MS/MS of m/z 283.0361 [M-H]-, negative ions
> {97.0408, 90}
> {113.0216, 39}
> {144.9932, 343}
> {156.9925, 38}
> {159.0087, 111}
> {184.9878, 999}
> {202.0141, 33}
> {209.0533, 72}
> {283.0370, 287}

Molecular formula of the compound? C12H10F2N2O2S. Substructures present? amide, thioether, benzene ring, aryl fluoride. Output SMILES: Cc1cc(NC(=O)CSc2ccc(F)c(F)c2)on1. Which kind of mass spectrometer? Bruker timsTOF Pro 2. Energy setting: 20 eV. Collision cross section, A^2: 161.2.
